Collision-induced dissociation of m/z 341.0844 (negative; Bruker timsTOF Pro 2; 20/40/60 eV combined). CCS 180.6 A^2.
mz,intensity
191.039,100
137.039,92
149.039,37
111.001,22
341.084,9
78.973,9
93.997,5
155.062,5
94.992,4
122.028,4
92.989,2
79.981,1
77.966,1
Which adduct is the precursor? [M-H]-. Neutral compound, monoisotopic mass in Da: 342.0917. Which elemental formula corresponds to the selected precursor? C14H18ClN4O2S-. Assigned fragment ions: 191.039 C10H8ClN2-, 149.039 C4H9N2O2S-, 111.001 C6H4Cl-, 93.997 CH4NO2S-, 78.973 HNO2S-. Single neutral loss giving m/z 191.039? C4H10N2O2S. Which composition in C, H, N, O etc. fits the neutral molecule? C14H19ClN4O2S. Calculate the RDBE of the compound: 7. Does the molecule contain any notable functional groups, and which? sulfonamide; benzene ring; imidazole; aryl chloride. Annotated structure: CCCNS(=O)(=O)NCC(c1ccc(Cl)cc1)n1ccnc1.
